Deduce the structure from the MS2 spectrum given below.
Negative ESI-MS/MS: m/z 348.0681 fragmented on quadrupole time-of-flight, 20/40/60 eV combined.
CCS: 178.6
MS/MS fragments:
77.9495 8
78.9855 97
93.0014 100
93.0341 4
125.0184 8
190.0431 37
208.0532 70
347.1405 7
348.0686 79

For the [M+HCOO]- case the neutral comes to 348.0681 - 44.9982 = 303.0699 Da.
Of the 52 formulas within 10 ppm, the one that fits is C13H18ClNO3S (+1.0 ppm, RDBE 5).
Fragment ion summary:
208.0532 C11H11ClNO-, loss of C3H8O4S
190.0431 C11H9ClN-, loss of C3H10O5S
93.0014 C2H5O2S-, loss of C12H14ClNO3
78.9855 CH3O2S-, loss of C13H16ClNO3
The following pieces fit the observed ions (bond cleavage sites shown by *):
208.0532 *C(O)C(*)NC(C)Cc1ccc(Cl)cc1
93.0014 *CS(=O)(=O)C*
Structure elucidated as CC(Cc1ccc(Cl)cc1)NC1CS(=O)(=O)CC1O; its formula is C13H18ClNO3S.
